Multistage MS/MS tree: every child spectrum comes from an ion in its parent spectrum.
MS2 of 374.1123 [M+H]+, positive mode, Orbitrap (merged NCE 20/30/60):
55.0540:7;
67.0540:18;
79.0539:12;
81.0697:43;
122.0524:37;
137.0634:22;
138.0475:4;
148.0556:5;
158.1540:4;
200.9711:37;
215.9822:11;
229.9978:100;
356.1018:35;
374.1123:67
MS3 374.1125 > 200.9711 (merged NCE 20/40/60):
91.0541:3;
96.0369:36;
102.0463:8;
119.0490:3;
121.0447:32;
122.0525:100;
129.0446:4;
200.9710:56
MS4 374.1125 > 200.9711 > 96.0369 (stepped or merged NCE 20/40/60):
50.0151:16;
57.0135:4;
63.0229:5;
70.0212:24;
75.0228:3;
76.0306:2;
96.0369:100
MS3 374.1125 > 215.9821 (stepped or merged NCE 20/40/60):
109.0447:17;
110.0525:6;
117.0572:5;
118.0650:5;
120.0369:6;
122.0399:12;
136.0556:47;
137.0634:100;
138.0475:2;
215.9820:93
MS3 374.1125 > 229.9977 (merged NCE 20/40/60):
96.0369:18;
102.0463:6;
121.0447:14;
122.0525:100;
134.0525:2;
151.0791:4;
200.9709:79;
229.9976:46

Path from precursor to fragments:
C17H26BrFNO2+ -(C9H19NO2)-> C8H7BrF+ -(C2H2Br)-> C6H5F+
C17H26BrFNO2+ -(C9H18O2)-> C8H8BrFN+
C17H26BrFNO2+ -(C8H16O2)-> C9H10BrFN+
{"formula": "C17H25BrFNO2", "smiles": "Fc1ccc(C(O)CNCC(CO)CC2CCCC2)cc1Br"}
